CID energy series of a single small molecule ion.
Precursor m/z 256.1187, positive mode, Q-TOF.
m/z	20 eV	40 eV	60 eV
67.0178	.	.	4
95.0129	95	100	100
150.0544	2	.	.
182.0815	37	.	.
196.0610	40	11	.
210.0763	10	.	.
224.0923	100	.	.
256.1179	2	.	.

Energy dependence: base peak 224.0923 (C11H14NO4+) at low CE -> 95.0129 (C5H3O2+) at high CE.
What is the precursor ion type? [M+H]+
Which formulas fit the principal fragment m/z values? 224.0923 C11H14NO4+, 196.0610 C9H10NO4+, 182.0815 C9H12NO3+, 95.0129 C5H3O2+
Provide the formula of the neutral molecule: C12H17NO5
Candidate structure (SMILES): CCOC(=O)CN(CCOC)C(=O)c1ccoc1
